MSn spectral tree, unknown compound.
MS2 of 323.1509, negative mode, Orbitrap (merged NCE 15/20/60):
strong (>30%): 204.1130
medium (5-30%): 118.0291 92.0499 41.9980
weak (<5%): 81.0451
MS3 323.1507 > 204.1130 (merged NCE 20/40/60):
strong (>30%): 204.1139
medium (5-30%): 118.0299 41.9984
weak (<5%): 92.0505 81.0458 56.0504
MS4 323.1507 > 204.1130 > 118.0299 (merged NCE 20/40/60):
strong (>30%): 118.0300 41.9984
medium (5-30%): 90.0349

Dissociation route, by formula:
C18H19N4O2- -(C7H5NO)-> C11H14N3O- -(C4H10N2)-> C7H4NO-
Question: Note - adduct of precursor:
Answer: [M-H]-
Question: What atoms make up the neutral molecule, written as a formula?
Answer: C18H20N4O2
Question: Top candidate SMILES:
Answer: O=C(Nc1ccccc1)N1CCN(C(=O)Nc2ccccc2)CC1
Question: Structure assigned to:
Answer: 1,4-Piperazinedicarboxanilide
